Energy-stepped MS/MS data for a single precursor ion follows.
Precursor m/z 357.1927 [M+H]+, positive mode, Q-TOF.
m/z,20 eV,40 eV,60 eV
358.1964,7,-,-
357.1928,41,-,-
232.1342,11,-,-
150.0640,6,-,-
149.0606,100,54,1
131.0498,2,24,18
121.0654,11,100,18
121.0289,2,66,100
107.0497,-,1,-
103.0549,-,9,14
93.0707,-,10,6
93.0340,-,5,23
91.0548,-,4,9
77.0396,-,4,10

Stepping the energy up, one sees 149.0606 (C9H9O2+) lose its lead to 121.0289 (C7H5O2+).
{"fragments": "232.1342 C14H18NO2+; 149.0606 C9H9O2+; 131.0498 C9H7O+; 121.0654 C8H9O+; 121.0289 C7H5O2+; 103.0549 C8H7+; 93.0340 C6H5O+", "formula": "C19H24N4O3", "smiles": "CCOc1ccccc1C(=O)N1CCCC(n2ccc(C(=O)NC)n2)C1"}
